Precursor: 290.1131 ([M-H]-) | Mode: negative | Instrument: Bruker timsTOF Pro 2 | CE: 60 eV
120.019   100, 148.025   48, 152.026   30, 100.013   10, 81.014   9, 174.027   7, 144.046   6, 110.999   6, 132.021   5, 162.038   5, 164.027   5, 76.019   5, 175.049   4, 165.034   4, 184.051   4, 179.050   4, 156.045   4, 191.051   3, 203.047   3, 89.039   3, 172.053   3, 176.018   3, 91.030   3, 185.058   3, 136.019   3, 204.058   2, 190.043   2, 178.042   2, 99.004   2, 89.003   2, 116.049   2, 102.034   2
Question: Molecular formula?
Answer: C12H16F3N3O2
Question: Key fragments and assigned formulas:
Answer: 152.026 C6H3FN3O-, 148.025 C5H3F3N2-, 120.019 C5H2N3O-
Question: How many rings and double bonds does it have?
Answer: 5
Question: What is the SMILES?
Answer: Cc1[nH]nc(C(F)(F)F)c1C(=O)N1CCCOC(C)C1
Question: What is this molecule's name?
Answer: 2-methyl-4-[5-methyl-3-(trifluoromethyl)-1H-pyrazole-4-carbonyl]-1,4-oxazepane
